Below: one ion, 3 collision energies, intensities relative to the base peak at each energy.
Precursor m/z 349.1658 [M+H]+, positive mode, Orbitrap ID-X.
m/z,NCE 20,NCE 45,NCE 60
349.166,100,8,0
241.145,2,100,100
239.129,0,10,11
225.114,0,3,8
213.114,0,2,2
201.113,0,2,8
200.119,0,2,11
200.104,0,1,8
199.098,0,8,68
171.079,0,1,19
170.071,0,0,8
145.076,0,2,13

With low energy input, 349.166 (C20H21N4O2+) is the prominent product ion; with high energy input, 241.145 (C14H17N4+) is.
Which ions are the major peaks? 241.145 C14H17N4+; 239.129 C14H15N4+; 199.098 C11H11N4+; 171.079 C10H9N3+; 145.076 C9H9N2+. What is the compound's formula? C20H20N4O2. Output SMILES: Cc1cc(N(C)CC2COc3ccccc3O2)nc(-c2cccnc2)n1.
